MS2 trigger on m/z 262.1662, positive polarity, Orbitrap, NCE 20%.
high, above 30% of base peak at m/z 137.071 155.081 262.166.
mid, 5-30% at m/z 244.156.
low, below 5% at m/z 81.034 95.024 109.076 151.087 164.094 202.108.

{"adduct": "[M+H]+", "formula": "C13H19N5O", "smiles": "c1(CC)nn(C)cc1NC(=O)c1ccn(C(C)C)n1"}
